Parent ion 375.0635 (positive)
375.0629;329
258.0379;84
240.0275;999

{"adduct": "[M+H]+", "candidate_formulas": "C10H11FN8O5S (+1.4 ppm), C16H16ClFO7 (-1.7 ppm), C15H13F3N2O4S (+3.8 ppm); 185 CHNOPSFCl formulas within 10 ppm", "formula": "C15H13F3N2O4S", "groups": "amide, sulfone, benzene ring, pyridine, trifluoromethyl", "smiles": "C(=O)(c1cc2cccc(C(F)(F)F)c2[nH]c1=O)N1CCS(=O)(=O)CC1", "name": "4-[2-oxo-8-(trifluoromethyl)-1,2-dihydroquinoline-3-carbonyl]-1lambda6-thiomorpholine-1,1-dione", "instrument": "Bruker timsTOF Pro 2", "collision_energy": "20 eV"}
